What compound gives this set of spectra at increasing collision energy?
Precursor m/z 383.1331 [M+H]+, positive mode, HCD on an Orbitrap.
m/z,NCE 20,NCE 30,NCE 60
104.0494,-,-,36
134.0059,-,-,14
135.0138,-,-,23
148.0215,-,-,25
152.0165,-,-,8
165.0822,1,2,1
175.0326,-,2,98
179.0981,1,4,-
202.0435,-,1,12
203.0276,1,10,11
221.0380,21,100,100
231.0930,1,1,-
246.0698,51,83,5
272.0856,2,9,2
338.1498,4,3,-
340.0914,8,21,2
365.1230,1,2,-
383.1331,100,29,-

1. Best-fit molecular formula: C20H19FN4OS
2. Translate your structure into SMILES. O=C(c1csc(Nc2ccccc2)n1)N1CCN(c2ccccc2F)CC1
